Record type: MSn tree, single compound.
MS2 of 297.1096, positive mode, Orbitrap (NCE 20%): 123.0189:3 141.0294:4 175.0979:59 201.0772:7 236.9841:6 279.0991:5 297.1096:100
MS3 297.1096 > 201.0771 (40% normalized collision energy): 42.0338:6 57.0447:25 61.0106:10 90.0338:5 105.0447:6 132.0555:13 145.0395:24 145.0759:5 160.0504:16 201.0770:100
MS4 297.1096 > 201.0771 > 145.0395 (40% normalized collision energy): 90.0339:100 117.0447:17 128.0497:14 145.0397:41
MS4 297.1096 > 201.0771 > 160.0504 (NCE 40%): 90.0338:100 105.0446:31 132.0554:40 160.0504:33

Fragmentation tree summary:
C14H13N6O2+ -(C4H4N2O)-> C10H9N4O+ -(C2H4N2)-> C8H5N2O+
C14H13N6O2+ -(C4H4N2O)-> C10H9N4O+ -(C2H3N)-> C8H6N3O+
adduct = [M+H]+
formula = C14H12N6O2
smiles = c1cc(NC(=O)c2ccc(=O)[nH]n2)cc(-c2n[nH]c(C)n2)c1
